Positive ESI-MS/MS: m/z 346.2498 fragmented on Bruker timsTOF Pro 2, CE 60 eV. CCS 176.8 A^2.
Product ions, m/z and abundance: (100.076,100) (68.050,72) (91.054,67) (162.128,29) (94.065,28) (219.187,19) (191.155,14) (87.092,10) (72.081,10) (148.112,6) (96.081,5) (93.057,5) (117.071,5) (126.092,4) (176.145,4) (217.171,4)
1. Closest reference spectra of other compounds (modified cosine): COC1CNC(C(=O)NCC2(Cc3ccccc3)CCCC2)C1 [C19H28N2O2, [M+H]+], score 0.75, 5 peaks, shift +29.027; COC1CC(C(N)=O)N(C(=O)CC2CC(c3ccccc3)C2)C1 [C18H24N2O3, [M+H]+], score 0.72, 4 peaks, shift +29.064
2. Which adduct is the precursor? [M+H]+
3. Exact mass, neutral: 345.2416
4. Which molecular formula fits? C20H31N3O2
5. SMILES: COC1CNC(C(=O)N2CCCN(CCCc3ccccc3)CC2)C1
